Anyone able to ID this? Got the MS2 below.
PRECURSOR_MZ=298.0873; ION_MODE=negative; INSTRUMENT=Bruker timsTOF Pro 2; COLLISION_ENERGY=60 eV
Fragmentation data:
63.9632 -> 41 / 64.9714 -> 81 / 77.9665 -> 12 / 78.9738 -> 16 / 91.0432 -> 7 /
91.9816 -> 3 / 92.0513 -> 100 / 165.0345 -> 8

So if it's [M-H]-, the molecule itself is 298.0873 + 1.0073 = 299.0946 Da.
Formula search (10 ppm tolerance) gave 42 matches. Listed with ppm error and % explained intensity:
C9H18FN3O5S -1.8 ppm, 100%
C12H17N3O4S +2.0 ppm, 97%
C7H18ClN7O2S +4.9 ppm, 100%
C11H20F2NO2PS +8.5 ppm, 97%
Tied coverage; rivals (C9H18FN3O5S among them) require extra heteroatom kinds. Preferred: C12H17N3O4S, +2.0 ppm, RDBE 6.
The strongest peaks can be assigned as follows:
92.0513 C6H6N-, loss of C6H10N2O4S
78.9738 HNO2S-, loss of C12H15N2O2
77.9665 NO2S-, loss of C12H16N2O2
64.9714 HO2S-, loss of C12H15N3O2
63.9632 O2S-, loss of C12H16N3O2
Which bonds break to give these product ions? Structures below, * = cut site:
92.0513 *Nc1ccccc1
78.9738 *NS(*)(=O)=O
77.9665 *NS(*)(=O)=O
The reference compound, N(CC(=O)Nc1ccccc1)S(=O)(=O)N1CCOCC1, has the formula C12H17N3O4S.
